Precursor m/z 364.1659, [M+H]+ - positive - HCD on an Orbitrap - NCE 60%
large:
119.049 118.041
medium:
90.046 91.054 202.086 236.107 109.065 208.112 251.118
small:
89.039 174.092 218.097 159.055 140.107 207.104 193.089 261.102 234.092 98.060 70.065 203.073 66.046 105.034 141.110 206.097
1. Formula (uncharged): C21H21N3O3
2. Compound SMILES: c1cc(C(=O)Nc2ccc3c(c2)C(=O)NCC3)ccc1CN1CCCC1=O
